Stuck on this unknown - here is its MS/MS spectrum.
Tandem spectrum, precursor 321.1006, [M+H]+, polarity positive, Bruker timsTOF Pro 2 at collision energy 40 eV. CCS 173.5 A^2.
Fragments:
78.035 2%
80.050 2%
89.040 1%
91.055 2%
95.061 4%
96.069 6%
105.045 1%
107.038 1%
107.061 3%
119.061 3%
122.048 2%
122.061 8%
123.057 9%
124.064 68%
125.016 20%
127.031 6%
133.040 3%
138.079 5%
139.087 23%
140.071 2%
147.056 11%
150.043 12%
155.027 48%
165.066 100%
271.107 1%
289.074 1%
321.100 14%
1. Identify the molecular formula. C16H17ClN2O3
2. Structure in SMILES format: COc1ccc(NC(=O)Cc2c(Cl)cccc2OC)c(C)n1
